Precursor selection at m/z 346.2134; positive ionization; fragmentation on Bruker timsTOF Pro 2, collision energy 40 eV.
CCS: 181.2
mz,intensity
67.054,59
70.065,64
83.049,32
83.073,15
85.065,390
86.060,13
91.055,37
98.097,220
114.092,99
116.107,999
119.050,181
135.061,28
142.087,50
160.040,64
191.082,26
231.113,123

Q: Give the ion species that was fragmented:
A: [M+H]+
Q: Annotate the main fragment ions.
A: 231.113 C13H15N2O2+, 160.040 C9H6NO2+, 119.050 C8H7O+, 116.107 C6H14NO+, 114.092 C6H12NO+, 98.097 C6H12N+, 85.065 C5H9O+, 70.065 C4H8N+
Q: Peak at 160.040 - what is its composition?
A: C9H6NO2+
Q: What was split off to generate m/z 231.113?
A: C6H13NO
Q: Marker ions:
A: 91.055 = benzyl/tropylium; 70.065 = pyrrolinium (proline/pyrrolidine immonium)
Q: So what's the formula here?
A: C19H27N3O3
Q: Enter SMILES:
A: CN(CC1CCCO1)C(=O)NCc1cccc(C(=O)N2CCCC2)c1
